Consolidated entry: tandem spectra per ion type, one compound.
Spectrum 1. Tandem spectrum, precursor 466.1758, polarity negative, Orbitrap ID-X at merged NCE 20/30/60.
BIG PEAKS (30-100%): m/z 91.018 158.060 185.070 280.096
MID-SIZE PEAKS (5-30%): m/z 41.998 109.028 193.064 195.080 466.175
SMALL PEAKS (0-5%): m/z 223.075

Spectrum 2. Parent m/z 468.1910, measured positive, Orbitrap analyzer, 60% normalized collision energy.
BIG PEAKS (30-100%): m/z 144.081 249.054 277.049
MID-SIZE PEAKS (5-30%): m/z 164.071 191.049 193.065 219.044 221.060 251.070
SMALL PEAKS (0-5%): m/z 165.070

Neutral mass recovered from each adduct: 467.1831 from 466.1758 as [M-H]-; 467.1837 from 468.1910 as [M+H]+.
{"formula": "C28H25N3O4", "fragments": "from the [M-H]- precursor, 280.096 C17H14NO3-, 185.070 C11H9N2O-, 158.060 C10H8NO-, 91.018 C6H3O-, 41.998 CNO-", "smiles": "CN1C(=O)c2ccccc2C(C(=O)NCCc2c[nH]c3ccccc23)C1c1ccc2c(c1)OCO2"}
